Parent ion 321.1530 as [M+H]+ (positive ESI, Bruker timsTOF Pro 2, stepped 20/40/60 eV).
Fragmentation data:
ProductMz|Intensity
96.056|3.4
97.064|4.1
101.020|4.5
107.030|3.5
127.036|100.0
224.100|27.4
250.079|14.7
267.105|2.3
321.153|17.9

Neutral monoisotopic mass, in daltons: 320.1449. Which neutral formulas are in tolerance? C15H25FO4S (-0.1 ppm), C16H18F2N4O (+2.7 ppm), C10H20F4N4O3 (-4.5 ppm); 34 CHNOPSFCl formulas within 10 ppm. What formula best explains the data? C16H18F2N4O. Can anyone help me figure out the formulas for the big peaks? 250.079 C12H10F2N3O+, 224.100 C11H12F2N3+, 127.036 C7H5F2+. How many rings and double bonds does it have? 9. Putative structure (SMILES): Cc1cnn(Cc2cc(F)ccc2F)c1NC(=O)NCC1CC1.
